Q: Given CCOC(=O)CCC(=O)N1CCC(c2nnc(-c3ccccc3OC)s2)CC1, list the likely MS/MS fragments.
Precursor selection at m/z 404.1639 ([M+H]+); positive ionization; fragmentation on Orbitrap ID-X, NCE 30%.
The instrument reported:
101.0231 (4), 129.0545 (3), 276.1165 (28), 330.1268 (9), 358.1215 (100)
